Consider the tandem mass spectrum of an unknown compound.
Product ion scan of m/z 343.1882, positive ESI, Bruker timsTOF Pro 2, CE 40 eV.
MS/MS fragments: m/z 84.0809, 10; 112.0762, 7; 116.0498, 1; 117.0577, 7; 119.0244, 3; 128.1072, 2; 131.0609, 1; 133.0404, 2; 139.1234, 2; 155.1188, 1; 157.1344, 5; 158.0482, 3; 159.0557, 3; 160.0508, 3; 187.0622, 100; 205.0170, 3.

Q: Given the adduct [M+H]+, what is the neutral mass? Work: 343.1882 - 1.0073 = 342.1809 Da.
Of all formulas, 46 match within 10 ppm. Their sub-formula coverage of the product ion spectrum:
C12H25F3N6S -1.2 ppm, 92%
C17H22N6O2 +1.5 ppm, 98%
C14H23FN6O3 -1.9 ppm, 94%
C12H23ClN10 +4.0 ppm, 94%
Peak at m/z 157.1344: consistent with C8H17N2O+ from C17H22N6O2, impossible for C12H23ClN10.
Selected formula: C17H22N6O2 (error +1.5 ppm, RDBE 10).
How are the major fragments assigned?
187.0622 C9H7N4O+, loss of C8H16N2O
160.0508 C8H6N3O+, loss of C9H17N3O
157.1344 C8H17N2O+, loss of C9H6N4O
112.0762 C6H10NO+, loss of C11H13N5O
84.0809 C5H10N+, loss of C12H13N5O2; tetrahydropyridinium (piperidine type)
Assign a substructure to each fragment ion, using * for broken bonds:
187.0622 *C(=O)Nc1ccc(-n2cccn2)nc1
157.1344 *N1CCCC(C(=O)NCC)C1
84.0809 *C1CCCN(*)C1
The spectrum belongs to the C17H22N6O2 compound CCNC(=O)C1CCCN(C(=O)Nc2ccc(-n3cccn3)nc2)C1.
